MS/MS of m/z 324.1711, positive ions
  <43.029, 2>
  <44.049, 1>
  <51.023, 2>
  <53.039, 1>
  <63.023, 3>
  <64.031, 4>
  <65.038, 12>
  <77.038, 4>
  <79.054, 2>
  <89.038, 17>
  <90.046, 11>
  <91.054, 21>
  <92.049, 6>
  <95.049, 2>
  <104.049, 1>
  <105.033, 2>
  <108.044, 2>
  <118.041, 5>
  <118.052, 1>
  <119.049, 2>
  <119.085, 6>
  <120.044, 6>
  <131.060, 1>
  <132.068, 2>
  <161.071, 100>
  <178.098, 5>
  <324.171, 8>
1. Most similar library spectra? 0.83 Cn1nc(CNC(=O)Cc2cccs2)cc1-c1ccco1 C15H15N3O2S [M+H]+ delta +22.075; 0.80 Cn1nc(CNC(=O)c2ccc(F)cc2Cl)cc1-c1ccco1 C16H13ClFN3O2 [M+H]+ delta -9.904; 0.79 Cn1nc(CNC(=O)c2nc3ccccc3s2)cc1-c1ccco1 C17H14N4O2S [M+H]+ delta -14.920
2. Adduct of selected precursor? [M+H]+
3. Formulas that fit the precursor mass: C19H21N3O2 (+1.4 ppm), C11H22F5N3O2 (+1.9 ppm), C16H22FN3O3 (-2.2 ppm); 15 CHNOPSFCl formulas within 5 ppm
4. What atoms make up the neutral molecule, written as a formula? C19H21N3O2
5. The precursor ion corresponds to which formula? C19H22N3O2+
6. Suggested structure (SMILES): CCC(C(=O)NCc1cc(-c2ccco2)n(C)n1)c1ccccc1
7. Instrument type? Orbitrap ID-X, MSn scans merged into one pseudo-MS2
8. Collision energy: stepped or merged NCE 20/30/40/60
